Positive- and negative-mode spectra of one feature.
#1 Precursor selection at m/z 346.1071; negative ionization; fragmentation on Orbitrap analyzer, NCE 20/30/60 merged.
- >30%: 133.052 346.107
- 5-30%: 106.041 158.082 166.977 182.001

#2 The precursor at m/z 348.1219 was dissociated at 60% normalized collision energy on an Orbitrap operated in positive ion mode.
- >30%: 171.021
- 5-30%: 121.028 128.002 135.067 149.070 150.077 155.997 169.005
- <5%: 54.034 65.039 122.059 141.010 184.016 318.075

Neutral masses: 347.1144 from 346.1071 as [M-H]-, 347.1146 from 348.1219 as [M+H]+.
1. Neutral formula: C16H18ClN5O2
2. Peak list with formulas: from the [M+H]+ precursor, 171.021 C8H8ClO2+; 169.005 C8H6ClO2+; 155.997 C7H5ClO2+; 150.077 C6H8N5+; 149.070 C6H7N5+
3. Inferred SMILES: CCOc1c(Cl)cc(CNc2ccc3nc(C)nn3n2)cc1OC
